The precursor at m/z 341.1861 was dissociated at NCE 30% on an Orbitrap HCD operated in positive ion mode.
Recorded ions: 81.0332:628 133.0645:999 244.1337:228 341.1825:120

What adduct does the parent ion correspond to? [M+H]+
Empirical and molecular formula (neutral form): C20H24N2O3
Name: 1-(3,5-DIMETHYLBENZOYL)-N-[(FURAN-2-YL)METHYL]PIPERIDINE-3-CARBOXAMIDE
Inferred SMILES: Cc1cc(C)cc(C(=O)N2CCCC(C(=O)NCc3ccco3)C2)c1
